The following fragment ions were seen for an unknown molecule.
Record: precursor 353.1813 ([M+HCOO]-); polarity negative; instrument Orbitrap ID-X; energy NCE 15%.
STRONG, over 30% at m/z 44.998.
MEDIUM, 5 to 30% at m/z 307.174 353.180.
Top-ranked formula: C14H28O7. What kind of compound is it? Fatty acyl glycosides. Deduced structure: CC(C)CCC(O)CCOC1OC(CO)C(O)C(O)C1O.
